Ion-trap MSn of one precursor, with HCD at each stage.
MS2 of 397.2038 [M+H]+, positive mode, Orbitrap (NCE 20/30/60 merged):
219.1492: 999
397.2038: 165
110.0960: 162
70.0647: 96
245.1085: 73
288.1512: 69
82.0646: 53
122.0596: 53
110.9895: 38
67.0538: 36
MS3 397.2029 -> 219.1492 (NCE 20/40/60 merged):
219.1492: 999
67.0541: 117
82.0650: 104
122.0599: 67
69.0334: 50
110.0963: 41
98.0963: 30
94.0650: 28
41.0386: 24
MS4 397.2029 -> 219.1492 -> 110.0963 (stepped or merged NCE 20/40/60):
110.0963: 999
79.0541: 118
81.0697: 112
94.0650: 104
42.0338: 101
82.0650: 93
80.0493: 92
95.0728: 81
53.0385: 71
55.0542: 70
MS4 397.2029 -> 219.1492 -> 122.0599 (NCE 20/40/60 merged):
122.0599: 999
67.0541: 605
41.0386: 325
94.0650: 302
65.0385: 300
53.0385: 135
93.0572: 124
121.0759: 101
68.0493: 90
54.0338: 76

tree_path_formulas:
C22H26FN4O2+ -(C9H7FN2O)-> C13H19N2O+ -(C6H7NO)-> C7H12N+
C22H26FN4O2+ -(C9H7FN2O)-> C13H19N2O+ -(C6H11N)-> C7H8NO+
Q: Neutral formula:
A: C22H25FN4O2
Q: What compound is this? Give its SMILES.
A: c1cc2c(=O)n(CC3CCN(Cc4cc(C5CC5)on4)CC3)c(C)nc2cc1F
